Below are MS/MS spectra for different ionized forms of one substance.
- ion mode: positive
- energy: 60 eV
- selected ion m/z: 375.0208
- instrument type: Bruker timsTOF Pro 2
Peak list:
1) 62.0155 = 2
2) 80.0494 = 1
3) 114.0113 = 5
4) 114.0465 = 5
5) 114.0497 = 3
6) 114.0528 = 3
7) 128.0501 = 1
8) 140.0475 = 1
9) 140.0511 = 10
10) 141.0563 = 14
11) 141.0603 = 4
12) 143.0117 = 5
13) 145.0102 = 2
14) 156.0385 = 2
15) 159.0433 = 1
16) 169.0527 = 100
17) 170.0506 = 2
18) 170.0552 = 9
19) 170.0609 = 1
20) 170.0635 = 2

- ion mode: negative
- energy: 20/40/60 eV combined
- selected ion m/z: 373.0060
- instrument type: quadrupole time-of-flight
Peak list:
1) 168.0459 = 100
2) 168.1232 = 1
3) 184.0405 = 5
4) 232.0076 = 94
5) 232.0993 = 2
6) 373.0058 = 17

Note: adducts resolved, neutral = 374.0135 from 375.0208 as [M+H]+; 374.0133 from 373.0060 as [M-H]-.
- State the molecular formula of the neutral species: C17H11ClN2O4S
- Give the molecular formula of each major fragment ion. from the [M-H]- precursor, 232.0076 C11H6NO3S-, 168.0459 C11H6NO-
- Output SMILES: O=C1Nc2ccc(S(=O)(=O)Nc3cc(Cl)ccc3O)c3cccc1c23
